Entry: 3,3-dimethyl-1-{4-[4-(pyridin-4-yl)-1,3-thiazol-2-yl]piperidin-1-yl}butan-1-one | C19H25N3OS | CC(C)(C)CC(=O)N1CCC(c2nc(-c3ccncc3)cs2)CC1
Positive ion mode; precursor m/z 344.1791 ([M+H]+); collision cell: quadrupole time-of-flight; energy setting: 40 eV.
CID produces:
large, > 30 %: 246.107
medium, 5–30 %: 189.049	229.080	244.091	344.181
small, ≤ 5 %: 163.033	203.065
Collision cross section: 191.2
